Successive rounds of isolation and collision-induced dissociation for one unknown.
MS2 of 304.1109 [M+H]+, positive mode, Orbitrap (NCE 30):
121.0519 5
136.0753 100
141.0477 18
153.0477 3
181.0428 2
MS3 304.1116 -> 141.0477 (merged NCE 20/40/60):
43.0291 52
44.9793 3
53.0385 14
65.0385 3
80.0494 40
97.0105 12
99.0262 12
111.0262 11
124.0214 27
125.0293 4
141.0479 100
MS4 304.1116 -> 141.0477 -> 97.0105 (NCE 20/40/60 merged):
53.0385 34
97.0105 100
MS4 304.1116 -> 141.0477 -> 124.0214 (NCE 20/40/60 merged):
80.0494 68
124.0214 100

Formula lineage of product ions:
C15H18N3O2S+ -(C9H9NO2)-> C6H9N2S+ -(CH4N2)-> C5H5S+
C15H18N3O2S+ -(C9H9NO2)-> C6H9N2S+ -(H3N)-> C6H6NS+
1. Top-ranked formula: C15H17N3O2S
2. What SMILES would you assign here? COc1ccccc1NCC(=O)NN=Cc1sccc1C
3. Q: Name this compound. 2-(2-methoxyanilino)-N'-[(3-methylthien-2-yl)methylene]acetohydrazide
